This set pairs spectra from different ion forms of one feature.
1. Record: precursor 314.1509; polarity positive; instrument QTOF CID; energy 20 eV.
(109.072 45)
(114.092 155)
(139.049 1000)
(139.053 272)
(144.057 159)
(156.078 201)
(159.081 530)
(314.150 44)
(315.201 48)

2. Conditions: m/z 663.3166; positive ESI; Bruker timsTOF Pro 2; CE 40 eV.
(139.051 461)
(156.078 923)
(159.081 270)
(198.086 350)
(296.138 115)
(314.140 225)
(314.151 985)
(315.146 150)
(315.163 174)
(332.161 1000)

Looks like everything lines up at 331.1542 from 314.1509 as [M+H-H2O]+; 331.1547 from 663.3166 as [2M+H]+ neutral.
Chemical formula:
C17H21N3O4
Identify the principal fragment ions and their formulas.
from the [2M+H]+ precursor, 332.161 C17H22N3O4+, 314.151 C17H20N3O3+, 198.086 C8H12N3O3+, 156.078 C6H10N3O2+, 139.051 C6H7N2O2+
Translate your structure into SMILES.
COc1cccc(C2CC(O)CN2C(=O)c2cc(OC)n(C)n2)c1
